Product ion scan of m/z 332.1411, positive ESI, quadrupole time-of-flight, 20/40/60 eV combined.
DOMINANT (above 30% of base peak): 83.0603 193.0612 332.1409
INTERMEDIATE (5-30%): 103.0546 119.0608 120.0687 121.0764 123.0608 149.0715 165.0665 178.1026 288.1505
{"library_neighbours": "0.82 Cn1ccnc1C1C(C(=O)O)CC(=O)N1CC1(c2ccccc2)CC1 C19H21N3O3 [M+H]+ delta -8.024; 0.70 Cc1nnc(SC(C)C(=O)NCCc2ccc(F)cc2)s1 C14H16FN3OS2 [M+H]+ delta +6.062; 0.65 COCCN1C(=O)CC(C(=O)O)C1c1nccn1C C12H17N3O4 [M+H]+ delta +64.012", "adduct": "[M+H]+", "formula": "C17H18FN3O3", "groups": "carboxylic acid, lactam, benzene ring, imidazole, aryl fluoride", "smiles": "Cn1ccnc1C1C(C(=O)O)CC(=O)N1CCc1ccccc1F", "name": "1-[2-(2-fluorophenyl)ethyl]-2-(1-methyl-1H-imidazol-2-yl)-5-oxopyrrolidine-3-carboxylic acid"}
